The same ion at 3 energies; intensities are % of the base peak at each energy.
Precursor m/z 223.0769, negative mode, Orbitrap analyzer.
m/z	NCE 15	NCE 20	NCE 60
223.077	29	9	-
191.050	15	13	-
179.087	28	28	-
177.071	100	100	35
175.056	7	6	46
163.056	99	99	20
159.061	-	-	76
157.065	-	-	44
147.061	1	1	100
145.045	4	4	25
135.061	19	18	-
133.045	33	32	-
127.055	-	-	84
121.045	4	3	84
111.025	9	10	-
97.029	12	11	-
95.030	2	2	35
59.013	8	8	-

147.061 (C10H8F-) becomes the base peak at high energy, while 177.071 (C11H10FO-) holds that role at low energy.
1. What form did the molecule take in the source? [M-H]-
2. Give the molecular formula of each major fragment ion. 191.050 C11H8FO2-; 179.087 C11H12FO-; 177.071 C11H10FO-; 175.056 C11H8FO-; 163.056 C10H8FO-; 159.061 C11H8F-; 157.065 C11H9O-; 147.061 C10H8F-
3. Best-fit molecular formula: C12H13FO3
4. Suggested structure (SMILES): O=C(O)C1(c2ccc(F)cc2)CCOCC1
